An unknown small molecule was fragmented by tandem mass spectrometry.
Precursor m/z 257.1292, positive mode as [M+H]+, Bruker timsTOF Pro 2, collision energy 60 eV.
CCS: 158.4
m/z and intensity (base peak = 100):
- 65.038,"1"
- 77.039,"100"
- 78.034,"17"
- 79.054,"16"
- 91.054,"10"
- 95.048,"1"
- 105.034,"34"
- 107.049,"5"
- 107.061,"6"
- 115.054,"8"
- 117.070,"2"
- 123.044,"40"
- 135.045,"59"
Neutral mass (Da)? 256.1212. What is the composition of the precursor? C15H17N2O2+. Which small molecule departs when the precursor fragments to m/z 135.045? C7H10N2. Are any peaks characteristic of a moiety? 107.049 = hydroxybenzyl, 91.054 = benzyl/tropylium, 77.039 = phenyl. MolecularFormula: C15H16N2O2. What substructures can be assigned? benzene ring, pyridine. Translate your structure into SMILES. N(Cc1ccc2c(c1)OCCCO2)c1ccccn1.
